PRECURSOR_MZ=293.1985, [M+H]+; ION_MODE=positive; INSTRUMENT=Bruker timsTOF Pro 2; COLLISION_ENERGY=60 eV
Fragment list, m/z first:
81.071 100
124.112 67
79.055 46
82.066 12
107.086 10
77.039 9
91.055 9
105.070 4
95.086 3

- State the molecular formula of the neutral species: C15H24N4O2
- Structure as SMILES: CCc1noc(CN(C)C(=O)C2CC3CCCCC3N2)n1
- Name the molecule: N-[(3-ethyl-1,2,4-oxadiazol-5-yl)methyl]-N-methyl-octahydro-1H-indole-2-carboxamide
